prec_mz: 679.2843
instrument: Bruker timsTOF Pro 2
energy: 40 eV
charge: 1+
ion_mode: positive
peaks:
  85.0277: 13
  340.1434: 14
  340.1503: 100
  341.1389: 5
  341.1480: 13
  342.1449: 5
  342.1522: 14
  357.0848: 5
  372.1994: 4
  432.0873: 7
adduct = [2M+H]+
neutral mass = 339.1383
formula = C19H18FN3O2
rdbe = 12
smiles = COc1ccccc1CC(=O)Nc1c(-c2ccc(F)cc2)ncn1C
